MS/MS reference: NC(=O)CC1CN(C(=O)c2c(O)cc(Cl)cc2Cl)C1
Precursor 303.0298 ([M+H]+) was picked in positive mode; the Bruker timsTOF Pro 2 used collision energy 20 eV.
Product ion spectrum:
M/Z	norm. int.
98.060	26
115.087	100
116.071	81
188.951	71
303.030	40
